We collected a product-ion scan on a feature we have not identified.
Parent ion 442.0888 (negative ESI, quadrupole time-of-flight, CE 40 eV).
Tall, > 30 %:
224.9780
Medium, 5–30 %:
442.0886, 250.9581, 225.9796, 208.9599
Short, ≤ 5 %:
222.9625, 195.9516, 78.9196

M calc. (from [M-H]-): 442.0888 + 1.0073 = 443.0961 Da
Elemental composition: C20H22BrN5O2, +0.9 ppm, RDBE 12.
Reading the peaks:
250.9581 C8H4BrN4O-, loss of C12H17NO
224.9780 C7H6BrN4-, loss of C13H15NO2
222.9625 C7H4BrN4-, loss of C13H17NO2
Hence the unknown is O=C(NCc1nc2ncc(Br)cc2[nH]1)C(c1ccccc1)N1CCC(O)CC1, corresponding to C20H22BrN5O2.
